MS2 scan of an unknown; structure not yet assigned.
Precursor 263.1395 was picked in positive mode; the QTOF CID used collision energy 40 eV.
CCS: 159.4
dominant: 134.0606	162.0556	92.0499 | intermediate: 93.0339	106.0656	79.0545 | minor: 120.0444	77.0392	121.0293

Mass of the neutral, [M+H]+ basis: 263.1395 - 1.0073 = 262.1322 Da
Candidate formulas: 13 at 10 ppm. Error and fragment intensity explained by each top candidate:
C7H18N8OS -0.8 ppm, 29%
C14H18N2O3 +1.8 ppm, 99%
C8H19N6O2P +5.8 ppm, 61%
C7H15FN8O2 +7.7 ppm, 99%
Parsimony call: C14H18N2O3 (+1.8 ppm, RDBE 7) beats C7H15FN8O2, which covers the fragments equally but needs more heteroatom kinds.
Subformula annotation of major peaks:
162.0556 C9H8NO2+, loss of C5H11NO
134.0606 C8H8NO+, loss of C6H11NO2
106.0656 C7H8N+, loss of C7H11NO3
93.0339 C6H5O+, loss of C8H14N2O2
92.0499 C6H6N+, loss of C8H13NO3
Assign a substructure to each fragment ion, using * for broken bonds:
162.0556 *C(=O)c1cccc(NC(C)=O)c1
134.0606 *c1cccc(NC(C)=O)c1
92.0499 *Nc1cccc(*)c1
Which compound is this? N-[3-(2-methylmorpholine-4-carbonyl)phenyl]acetamide, C14H18N2O3, SMILES CC(=O)Nc1cccc(C(=O)N2CCOC(C)C2)c1.
